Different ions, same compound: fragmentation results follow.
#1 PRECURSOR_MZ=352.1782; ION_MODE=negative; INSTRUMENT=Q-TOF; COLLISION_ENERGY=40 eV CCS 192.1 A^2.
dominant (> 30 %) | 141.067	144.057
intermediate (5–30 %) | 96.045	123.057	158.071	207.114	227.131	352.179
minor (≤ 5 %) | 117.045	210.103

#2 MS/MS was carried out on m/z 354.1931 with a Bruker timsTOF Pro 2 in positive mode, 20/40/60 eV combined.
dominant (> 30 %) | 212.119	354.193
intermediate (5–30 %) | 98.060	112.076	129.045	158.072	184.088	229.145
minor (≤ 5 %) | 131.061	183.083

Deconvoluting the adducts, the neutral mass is 353.1855 from 352.1782 as [M-H]-, 353.1858 from 354.1931 as [M+H]+.
Formula: C19H23N5O2
Fragments: from the [M-H]- precursor, 227.131 C13H15N4-; 144.057 C8H6N3-; 141.067 C6H9N2O2-; 123.057 C6H7N2O-; 96.045 C5H6NO-
Smiles: O=C1CCCC(C(=O)NC2CCCN(c3cnc4ccccc4n3)C2)N1
Name: (2R)-6-oxo-N-[(3R)-1-(quinoxalin-2-yl)piperidin-3-yl]piperidine-2-carboxamide
